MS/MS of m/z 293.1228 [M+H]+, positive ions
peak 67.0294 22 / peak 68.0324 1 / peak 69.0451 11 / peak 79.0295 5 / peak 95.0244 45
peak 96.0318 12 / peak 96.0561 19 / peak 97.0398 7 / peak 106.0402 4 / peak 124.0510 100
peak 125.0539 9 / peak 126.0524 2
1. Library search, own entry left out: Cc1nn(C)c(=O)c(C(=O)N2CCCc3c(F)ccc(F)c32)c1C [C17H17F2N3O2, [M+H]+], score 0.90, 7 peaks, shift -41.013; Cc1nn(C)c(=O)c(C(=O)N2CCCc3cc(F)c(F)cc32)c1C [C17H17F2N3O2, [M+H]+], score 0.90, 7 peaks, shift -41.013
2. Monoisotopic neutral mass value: 292.1147
3. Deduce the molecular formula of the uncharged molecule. C11H15F3N4O2
4. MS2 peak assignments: 124.0510 C5H6N3O+, 97.0398 C4H5N2O+, 96.0561 C4H6N3+, 96.0318 C4H4N2O+, 95.0244 C4H3N2O+, 79.0295 C4H3N2+, 69.0451 C3H5N2+, 67.0294 C3H3N2+
5. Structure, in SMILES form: CCOc1cncc(NCC(=O)N(C)CC(F)(F)F)n1
6. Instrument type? Bruker timsTOF Pro 2
7. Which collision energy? 60 eV
8. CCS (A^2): 166.5
